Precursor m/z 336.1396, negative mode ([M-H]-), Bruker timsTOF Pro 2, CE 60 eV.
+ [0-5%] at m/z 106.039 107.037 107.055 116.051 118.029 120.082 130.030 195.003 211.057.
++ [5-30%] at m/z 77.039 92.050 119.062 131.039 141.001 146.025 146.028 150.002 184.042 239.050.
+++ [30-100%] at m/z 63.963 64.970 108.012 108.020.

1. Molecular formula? C16H23N3O3S
2. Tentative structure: CCNS(=O)(=O)c1cccc(CNC(=O)N2CC3CCC3C2)c1
3. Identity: (1R,5S)-N-{[3-(ethylsulfamoyl)phenyl]methyl}-3-azabicyclo[3.2.0]heptane-3-carboxamide
